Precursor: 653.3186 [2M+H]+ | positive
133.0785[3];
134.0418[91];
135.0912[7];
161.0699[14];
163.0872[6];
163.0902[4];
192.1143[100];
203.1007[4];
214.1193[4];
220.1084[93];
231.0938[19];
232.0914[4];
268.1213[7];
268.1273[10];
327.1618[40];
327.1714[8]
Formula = C15H20F2N4O2
Smiles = FC1(F)CCN(C(=O)C2CC(=O)N(C)C2c2cnn(C)c2C)C1
Name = (4S,5S)-4-(3,3-difluoropyrrolidine-1-carbonyl)-5-(1,5-dimethyl-1H-pyrazol-4-yl)-1-methylpyrrolidin-2-one
Instrument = Bruker timsTOF Pro 2
Collision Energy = 60 eV
Ccs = 261.5
